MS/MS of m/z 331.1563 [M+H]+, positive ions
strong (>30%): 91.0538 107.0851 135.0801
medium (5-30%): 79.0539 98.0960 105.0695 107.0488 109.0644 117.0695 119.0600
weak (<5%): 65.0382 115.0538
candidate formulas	C19H23ClN2O (-2.6 ppm), C11H25Cl2FN6 (-3.5 ppm), C14H20F2N4O3 (-4.0 ppm), C14H25F3O3S (+4.2 ppm); 27 CHNOPSFCl formulas within 5 ppm
formula	C19H23ClN2O
diagnostic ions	91.0538 = benzyl/tropylium
smiles	CCOc1ccccc1CN1CCN(c2ccc(Cl)cc2)CC1
instrument	Orbitrap ID-X
collision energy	60% (normalized)
